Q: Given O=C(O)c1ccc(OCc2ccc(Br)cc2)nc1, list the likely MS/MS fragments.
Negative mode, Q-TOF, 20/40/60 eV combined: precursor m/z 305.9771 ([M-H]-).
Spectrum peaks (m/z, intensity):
78.9189=210 [Br-]
93.0223=357 [C5H3NO-]
171.9403=26
261.9873=1000 [C12H9BrNO-]
305.9772=233 [C13H9BrNO3-]
CCS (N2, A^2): 171.6
